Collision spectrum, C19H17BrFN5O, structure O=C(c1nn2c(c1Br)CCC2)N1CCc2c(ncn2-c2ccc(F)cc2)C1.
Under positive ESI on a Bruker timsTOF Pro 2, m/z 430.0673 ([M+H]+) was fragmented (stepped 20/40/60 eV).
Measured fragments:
# >30%
430.0682 [C19H18BrFN5O+] / 212.9664 [C7H6BrN2O+] / 201.0830 [C12H10FN2+]
# 5-30%
200.0755 [C12H9FN2+] / 189.0825 [C11H10FN2+] / 184.0566 [C12H7FN+] / 174.0719 [C11H9FN+]
# <5%
147.0607
